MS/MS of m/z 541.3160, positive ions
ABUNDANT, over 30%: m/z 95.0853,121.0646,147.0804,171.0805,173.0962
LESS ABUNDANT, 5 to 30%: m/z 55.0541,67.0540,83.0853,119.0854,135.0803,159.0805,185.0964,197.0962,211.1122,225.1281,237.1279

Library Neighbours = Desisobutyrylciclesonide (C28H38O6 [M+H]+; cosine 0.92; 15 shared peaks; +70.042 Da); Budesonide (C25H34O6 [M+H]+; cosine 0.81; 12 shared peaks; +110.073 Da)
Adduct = [M+H]+
Candidate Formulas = C32H44O7 (0.0 ppm), C20H42ClF5N8O (-0.6 ppm), C27H51Cl2FN2OS (+0.7 ppm), C24H36F4N10 (+4.9 ppm); 104 CHNOPSFCl formulas within 5 ppm
Formula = C32H44O7
Instrument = Orbitrap ID-X
Collision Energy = NCE 60%
